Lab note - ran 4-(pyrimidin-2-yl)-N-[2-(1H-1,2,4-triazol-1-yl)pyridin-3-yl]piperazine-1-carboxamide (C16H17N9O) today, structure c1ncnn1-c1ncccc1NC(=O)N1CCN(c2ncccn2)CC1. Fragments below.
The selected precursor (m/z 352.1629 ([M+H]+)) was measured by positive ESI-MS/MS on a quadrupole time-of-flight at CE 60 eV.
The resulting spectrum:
{188.057 : 12 | 161.046 : 35 | 149.083 : 31 | 148.087 : 24 | 134.035 : 52 | 133.064 : 12 | 133.050 : 41 | 122.072 : 100 | 119.025 : 16 | 107.025 : 21 | 106.041 : 25 | 95.061 : 21 | 91.030 : 23 | 80.050 : 18 | 79.030 : 26 | 78.035 : 16}
CCS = 172.7
